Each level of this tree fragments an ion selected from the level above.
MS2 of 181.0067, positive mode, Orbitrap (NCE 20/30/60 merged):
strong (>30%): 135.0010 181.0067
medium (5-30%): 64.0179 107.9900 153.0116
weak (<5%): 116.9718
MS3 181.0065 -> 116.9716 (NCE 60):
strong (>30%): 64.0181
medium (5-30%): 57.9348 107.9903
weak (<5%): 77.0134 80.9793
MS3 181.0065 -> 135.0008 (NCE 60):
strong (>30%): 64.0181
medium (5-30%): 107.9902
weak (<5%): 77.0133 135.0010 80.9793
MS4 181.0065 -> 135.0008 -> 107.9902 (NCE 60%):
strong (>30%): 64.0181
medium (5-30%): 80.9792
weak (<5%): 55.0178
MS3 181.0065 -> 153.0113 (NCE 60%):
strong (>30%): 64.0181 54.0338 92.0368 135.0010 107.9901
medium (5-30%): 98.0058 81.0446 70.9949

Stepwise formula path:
C7H5N2O2S+ -(CH2O2)-> C6H3N2S+ -(CHN)-> C5H2NS+
C7H5N2O2S+ -(CO)-> C6H5N2OS+
1. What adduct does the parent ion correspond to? [M+H]+
2. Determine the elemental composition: C7H4N2O2S
3. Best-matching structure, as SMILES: O=C(O)c1ncnc2sccc12
